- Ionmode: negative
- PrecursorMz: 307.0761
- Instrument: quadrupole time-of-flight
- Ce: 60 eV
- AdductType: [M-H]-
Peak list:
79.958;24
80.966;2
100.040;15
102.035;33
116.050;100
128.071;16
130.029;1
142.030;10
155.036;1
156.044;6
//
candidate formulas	C14H16N2O4S (+1.0 ppm), C13H14FN4O2P (-1.5 ppm), C9H19F3N2O2S2 (-2.0 ppm); 64 CHNOPSFCl formulas within 10 ppm
formula	C14H16N2O4S
smiles	N#Cc1cccc(CS(=O)(=O)N(CC(=O)O)C2CCC2)c1
